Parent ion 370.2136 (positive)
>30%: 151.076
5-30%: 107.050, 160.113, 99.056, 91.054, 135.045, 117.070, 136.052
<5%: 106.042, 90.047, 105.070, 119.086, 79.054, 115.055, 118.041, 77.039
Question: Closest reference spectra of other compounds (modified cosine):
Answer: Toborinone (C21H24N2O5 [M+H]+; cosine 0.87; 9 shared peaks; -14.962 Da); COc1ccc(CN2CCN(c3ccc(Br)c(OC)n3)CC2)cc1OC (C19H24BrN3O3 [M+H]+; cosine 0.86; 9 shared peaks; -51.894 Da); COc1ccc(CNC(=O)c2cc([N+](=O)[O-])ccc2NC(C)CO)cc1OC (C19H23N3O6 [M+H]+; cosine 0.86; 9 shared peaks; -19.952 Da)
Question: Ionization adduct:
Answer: [M+H]+
Question: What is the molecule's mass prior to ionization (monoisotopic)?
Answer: 369.2052
Question: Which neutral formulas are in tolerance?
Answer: C16H30F3N3OS (+0.4 ppm), C11H28FN9O2S (-2.0 ppm), C21H27N3O3 (+2.9 ppm), C17H31F3NO2P (+5.1 ppm); 44 CHNOPSFCl formulas within 10 ppm
Question: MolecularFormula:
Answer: C21H27N3O3
Question: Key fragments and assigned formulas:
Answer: 160.113 C11H14N+, 151.076 C9H11O2+, 135.045 C8H7O2+, 117.070 C9H9+, 107.050 C7H7O+, 99.056 C4H7N2O+, 91.054 C7H7+, 90.047 C7H6+
Question: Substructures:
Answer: methoxy; tertiary amine; urea; benzene ring
Question: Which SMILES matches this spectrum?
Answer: COc1ccc(CNC(=O)NCCN2CCc3ccccc3C2)cc1OC
Question: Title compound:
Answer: 3-[(3,4-dimethoxyphenyl)methyl]-1-[2-(1,2,3,4-tetrahydroisoquinolin-2-yl)ethyl]urea
Question: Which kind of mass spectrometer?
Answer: Bruker timsTOF Pro 2
Question: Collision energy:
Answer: 60 eV
Question: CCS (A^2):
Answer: 191.8
